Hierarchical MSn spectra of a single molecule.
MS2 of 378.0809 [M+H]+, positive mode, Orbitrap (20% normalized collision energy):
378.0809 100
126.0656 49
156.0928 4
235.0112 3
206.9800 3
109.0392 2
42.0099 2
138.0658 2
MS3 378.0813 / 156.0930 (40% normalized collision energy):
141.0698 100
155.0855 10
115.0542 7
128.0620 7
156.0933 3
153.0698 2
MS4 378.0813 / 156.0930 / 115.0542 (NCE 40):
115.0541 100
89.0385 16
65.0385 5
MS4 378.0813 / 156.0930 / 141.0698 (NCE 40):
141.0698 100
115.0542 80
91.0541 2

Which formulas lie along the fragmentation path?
C17H21BrN3O2+, minus C5H9BrN3O2 gives C12H12+, minus C3H5 gives C9H7+
C17H21BrN3O2+, minus C5H9BrN3O2 gives C12H12+, minus CH3 gives C11H9+
Formula: C17H20BrN3O2
Smiles: Brc1cccc(C2(CNc3nnc(C4CC4)o3)CCOCC2)c1
